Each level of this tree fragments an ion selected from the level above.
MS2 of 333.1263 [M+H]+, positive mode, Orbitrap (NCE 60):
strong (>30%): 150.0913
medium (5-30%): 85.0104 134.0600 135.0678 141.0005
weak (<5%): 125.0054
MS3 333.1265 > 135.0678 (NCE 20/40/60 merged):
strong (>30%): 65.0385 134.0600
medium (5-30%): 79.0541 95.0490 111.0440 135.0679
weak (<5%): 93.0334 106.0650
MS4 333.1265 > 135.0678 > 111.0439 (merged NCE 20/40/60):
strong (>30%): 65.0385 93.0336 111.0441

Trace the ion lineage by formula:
C17H21N2O3S+ -(C9H12NO2S)-> C8H9NO+
{"formula": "C17H20N2O3S", "smiles": "c1csc(C(=O)O)c1CN1CCN(c2ccccc2OC)CC1"}
